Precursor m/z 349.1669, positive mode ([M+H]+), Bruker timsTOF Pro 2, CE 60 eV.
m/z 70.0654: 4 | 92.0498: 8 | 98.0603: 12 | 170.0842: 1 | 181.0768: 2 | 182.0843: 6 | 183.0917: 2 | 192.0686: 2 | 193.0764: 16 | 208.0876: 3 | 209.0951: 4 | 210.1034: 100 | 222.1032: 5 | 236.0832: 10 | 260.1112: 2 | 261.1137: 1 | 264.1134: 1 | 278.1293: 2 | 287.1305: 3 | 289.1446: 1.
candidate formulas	C9H25FN6O5S (+1.5 ppm), C20H20N4O2 (+2.9 ppm), C20H28OS2 (+4.2 ppm); 60 CHNOPSFCl formulas within 10 ppm
formula	C20H20N4O2
diagnostic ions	70.0654 = pyrrolinium (proline/pyrrolidine immonium)
smiles	c1(NC(=O)C2CCN(C(C)=O)C2)cccc(-c2nc3ccccc3[nH]2)c1
